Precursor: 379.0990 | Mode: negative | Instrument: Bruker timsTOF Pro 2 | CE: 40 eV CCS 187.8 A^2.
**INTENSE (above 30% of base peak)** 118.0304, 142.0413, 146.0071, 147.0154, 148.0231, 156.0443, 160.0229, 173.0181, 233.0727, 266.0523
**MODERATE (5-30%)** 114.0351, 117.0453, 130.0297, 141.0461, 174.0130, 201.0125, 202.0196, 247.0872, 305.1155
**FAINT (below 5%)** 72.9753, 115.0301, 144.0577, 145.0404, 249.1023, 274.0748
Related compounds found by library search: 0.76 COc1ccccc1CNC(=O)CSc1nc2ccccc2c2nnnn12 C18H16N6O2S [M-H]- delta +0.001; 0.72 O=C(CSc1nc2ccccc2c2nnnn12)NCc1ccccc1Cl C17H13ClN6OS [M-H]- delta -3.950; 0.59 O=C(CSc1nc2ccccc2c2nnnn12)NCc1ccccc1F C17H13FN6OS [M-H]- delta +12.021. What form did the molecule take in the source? [M-H]-. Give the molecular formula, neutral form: C18H16N6O2S. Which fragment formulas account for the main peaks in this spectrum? 148.0231 C8H6NS-; 147.0154 C8H5NS-; 118.0304 C7H4NO-. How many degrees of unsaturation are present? 14. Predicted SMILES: COc1ccc(CNC(=O)CSc2nc3ccccc3c3nnnn23)cc1.
